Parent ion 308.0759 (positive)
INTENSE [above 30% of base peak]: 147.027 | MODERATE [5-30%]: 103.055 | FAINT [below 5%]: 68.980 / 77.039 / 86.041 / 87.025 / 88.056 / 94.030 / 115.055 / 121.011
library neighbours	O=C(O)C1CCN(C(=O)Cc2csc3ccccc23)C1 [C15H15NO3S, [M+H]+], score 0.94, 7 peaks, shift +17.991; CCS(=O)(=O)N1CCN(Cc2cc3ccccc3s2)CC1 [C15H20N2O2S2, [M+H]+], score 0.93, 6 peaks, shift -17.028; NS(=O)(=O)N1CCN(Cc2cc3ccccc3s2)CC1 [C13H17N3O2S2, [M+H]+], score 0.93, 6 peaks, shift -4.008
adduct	[M+H]+
neutral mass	307.0678
candidate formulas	C14H13NO7 (-1.9 ppm), C15H14FNO3S (+2.5 ppm), C9H16F3NO5S (-4.9 ppm); 58 CHNOPSFCl formulas within 10 ppm
formula	C15H14FNO3S
smiles	O=C(Cc1csc2ccccc12)N1CCC(F)(C(=O)O)C1
name	1-[2-(1-benzothiophen-3-yl)acetyl]-3-fluoropyrrolidine-3-carboxylic acid
instrument	Bruker timsTOF Pro 2
collision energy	60 eV
ccs	169.9
